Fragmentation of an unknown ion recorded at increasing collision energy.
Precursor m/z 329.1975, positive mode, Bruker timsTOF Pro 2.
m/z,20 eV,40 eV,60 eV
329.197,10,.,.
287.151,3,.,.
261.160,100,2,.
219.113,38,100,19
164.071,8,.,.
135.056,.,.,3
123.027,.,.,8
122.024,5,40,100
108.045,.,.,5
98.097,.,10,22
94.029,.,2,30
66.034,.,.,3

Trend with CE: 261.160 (C15H21N2O2+) dominant early, 122.024 (C6H4NO2+) dominant late.
Question: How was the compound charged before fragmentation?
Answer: [M+H]+
Question: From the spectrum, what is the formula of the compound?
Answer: C18H24N4O2
Question: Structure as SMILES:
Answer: CC(C)Oc1ccc(C(=O)N2CCCCC2Cn2cccn2)cn1
